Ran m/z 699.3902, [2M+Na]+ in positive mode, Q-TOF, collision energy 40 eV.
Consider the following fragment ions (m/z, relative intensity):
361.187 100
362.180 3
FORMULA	C21H26N2O2
PRECURSOR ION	C42H52N4NaO4+
SMILES	CCc1ccc(CCC(=O)NC(C)C(=O)NCc2ccccc2)cc1
